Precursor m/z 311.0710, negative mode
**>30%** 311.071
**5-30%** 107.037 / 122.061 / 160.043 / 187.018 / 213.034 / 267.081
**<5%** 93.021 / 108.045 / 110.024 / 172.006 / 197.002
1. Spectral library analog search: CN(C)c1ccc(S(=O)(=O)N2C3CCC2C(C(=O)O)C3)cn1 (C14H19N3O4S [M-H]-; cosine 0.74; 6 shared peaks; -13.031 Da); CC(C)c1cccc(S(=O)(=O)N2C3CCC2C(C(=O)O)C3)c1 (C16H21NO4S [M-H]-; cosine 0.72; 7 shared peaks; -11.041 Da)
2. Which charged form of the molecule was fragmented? [M-H]-
3. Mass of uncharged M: 312.0780
4. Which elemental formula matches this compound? C13H16N2O5S
5. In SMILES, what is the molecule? COc1cncc(S(=O)(=O)N2C3CCC2C(C(=O)O)C3)c1
6. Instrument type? Bruker timsTOF Pro 2
7. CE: 20/40/60 eV combined
8. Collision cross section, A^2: 163.6
